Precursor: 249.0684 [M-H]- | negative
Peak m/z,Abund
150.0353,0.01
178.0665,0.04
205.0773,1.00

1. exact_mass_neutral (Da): 250.0754
2. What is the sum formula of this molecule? C12H11FN2O3
3. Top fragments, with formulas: 205.0773 C11H10FN2O-, 178.0665 C10H9FNO-
4. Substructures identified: carboxylic acid, lactam, benzene ring, aryl fluoride
5. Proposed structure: O=C(O)C1=NN(Cc2ccc(F)cc2)C(=O)CC1
6. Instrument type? Orbitrap ID-X
7. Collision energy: NCE 15%
